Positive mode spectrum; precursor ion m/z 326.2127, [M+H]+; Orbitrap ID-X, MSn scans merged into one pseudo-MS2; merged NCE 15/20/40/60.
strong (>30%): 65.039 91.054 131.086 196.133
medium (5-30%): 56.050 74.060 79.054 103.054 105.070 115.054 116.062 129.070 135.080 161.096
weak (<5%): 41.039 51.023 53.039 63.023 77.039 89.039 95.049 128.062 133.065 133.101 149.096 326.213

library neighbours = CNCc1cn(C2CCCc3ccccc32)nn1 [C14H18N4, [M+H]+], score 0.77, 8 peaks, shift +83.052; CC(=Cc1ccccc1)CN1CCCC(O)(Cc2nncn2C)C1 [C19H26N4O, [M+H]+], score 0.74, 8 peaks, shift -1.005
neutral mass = 325.2042
candidate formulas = C15H33Cl2N3 (+0.8 ppm), C16H30F3NS (+1.0 ppm), C21H27NO2 (+3.8 ppm), C13H32ClN5S (-3.9 ppm); 10 CHNOPSFCl formulas within 5 ppm
formula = C21H27NO2
precursor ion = C21H28NO2+
fragments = 196.133 C11H18NO2+, 161.096 C11H13O+, 131.086 C10H11+, 91.054 C7H7+, 65.039 C5H5+
diagnostic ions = 91.054 = benzyl/tropylium
class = Benzenoids / Tetralins
smiles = CCc1ccccc1OCC(O)CNC1CCCc2ccccc21
